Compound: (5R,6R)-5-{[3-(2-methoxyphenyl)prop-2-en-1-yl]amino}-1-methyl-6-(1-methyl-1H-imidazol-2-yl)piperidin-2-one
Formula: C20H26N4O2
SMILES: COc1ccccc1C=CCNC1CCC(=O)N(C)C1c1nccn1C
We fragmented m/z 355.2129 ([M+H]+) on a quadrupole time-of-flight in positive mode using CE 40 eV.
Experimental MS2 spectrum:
> 91.0546 45 C7H7+
> 107.0497 9 C7H7O+
> 115.0547 10 C9H7+
> 117.0702 15 C9H9+
> 119.0857 9 C9H11+
> 132.0572 11 C7H6N3+
> 147.0810 100 C10H11O+
> 241.1345 6 C15H17N2O+
CCS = 178.9
